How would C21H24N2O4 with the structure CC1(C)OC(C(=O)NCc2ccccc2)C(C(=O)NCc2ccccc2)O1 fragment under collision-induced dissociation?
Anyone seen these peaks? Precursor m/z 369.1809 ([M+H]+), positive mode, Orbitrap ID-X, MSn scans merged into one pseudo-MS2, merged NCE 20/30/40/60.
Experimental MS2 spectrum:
- high (above 30% of base peak): 91.054 [C7H7+] 65.038
- mid (5-30%): 369.181 [C21H25N2O4+] 178.086 [C10H12NO2+] 148.112 [C10H14N+] 133.065 [C9H9O+]
- low (below 5%): 194.081 [C10H12NO3+] 63.023
